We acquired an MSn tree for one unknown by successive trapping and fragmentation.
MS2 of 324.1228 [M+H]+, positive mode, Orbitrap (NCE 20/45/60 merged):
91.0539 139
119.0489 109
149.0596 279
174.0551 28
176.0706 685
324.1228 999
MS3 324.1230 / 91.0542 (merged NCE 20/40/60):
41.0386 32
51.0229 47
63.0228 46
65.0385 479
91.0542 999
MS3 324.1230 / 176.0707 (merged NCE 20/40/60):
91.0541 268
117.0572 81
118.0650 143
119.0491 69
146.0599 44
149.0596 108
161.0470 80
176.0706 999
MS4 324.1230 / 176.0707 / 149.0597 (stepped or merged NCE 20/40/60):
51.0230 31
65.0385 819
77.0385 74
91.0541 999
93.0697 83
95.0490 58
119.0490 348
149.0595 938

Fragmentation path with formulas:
C19H18NO4+, minus C12H11NO4 gives C7H7+
C19H18NO4+, minus C9H8O2 gives C10H10NO2+, minus CHN gives C9H9O2+
FORMULA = C19H17NO4
NAME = (S)-Stylopine
SMILES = C1CN2Cc3c(ccc4c3OCO4)CC2c2cc3c(cc21)OCO3
MAIN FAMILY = Papaveraceae
